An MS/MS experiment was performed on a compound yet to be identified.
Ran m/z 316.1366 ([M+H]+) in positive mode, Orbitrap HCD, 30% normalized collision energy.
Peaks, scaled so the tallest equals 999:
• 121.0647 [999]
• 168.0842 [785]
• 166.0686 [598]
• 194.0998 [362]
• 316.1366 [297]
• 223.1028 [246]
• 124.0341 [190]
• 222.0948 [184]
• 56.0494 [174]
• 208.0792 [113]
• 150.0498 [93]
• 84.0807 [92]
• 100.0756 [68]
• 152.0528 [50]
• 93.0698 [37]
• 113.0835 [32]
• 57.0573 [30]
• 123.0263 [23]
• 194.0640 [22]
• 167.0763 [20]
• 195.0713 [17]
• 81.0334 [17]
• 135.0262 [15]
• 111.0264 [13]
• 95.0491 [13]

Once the [M+H]+ adduct is accounted for, M = 316.1366 - 1.0073 = 315.1293 Da.
The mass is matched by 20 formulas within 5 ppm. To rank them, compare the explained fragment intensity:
C18H21NO2S +0.1 ppm, 99%
C15H22FNO3S -3.6 ppm, 99%
C11H18FN7OS +5.0 ppm, 99%
Parsimony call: C18H21NO2S (+0.1 ppm, RDBE 9) beats C15H22FNO3S, which covers the fragments equally but needs more heteroatom kinds.
Interpreting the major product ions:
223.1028 C12H17NOS+, loss of C6H5O
222.0948 C12H16NOS+, loss of C6H6O
208.0792 C11H14NOS+, loss of C7H8O
194.0998 C11H16NS+, loss of C7H6O2
168.0842 C9H14NS+, loss of C9H8O2
166.0686 C9H12NS+, loss of C9H10O2
124.0341 C7H8S+, loss of C11H14NO2
121.0647 C8H9O+, loss of C10H13NOS
56.0494 C3H6N+, loss of C15H16O2S
Observed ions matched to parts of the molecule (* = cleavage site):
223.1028 *C(C)C(=O)N1CCC(c2ccsc2)CC1
222.0948 *C(C)C(=O)N1CCC(c2ccsc2)CC1
208.0792 *C(*)C(=O)N1CCC(c2ccsc2)CC1
168.0842 *N1CCC(c2ccsc2)CC1
So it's CC(Oc1ccccc1)C(=O)N1CCC(c2ccsc2)CC1, which fits C18H21NO2S.
Isomeric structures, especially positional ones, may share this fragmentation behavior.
